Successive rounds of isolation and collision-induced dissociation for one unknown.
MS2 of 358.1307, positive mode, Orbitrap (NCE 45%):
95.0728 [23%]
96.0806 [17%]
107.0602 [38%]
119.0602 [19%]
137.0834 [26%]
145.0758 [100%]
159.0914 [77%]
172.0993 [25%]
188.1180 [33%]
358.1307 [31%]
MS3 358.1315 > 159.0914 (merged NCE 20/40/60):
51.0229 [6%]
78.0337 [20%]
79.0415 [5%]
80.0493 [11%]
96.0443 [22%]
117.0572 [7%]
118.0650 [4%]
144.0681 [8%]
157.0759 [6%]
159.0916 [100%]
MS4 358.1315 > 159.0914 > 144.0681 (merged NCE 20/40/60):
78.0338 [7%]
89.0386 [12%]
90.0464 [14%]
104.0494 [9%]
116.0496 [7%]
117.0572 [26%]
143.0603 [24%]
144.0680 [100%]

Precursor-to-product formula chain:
C19H21ClN3O2+ -(C9H10ClNO2)-> C10H11N2+ -(CH3)-> C9H8N2+
Question: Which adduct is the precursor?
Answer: [M+H]+
Question: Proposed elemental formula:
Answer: C19H20ClN3O2
Question: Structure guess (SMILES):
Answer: N1(C(=O)COc2ccc(Cl)cc2)CCC2CN(c3ccccn3)CC21
